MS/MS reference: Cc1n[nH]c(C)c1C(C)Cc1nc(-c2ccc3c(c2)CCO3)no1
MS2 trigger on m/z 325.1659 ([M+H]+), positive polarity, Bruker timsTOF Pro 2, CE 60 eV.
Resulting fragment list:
67.042 63
80.050 49
81.057 28
82.065 107
91.055 22
95.060 43
96.081 22
97.076 41
108.068 39
123.092 999
131.060 25
159.055 29
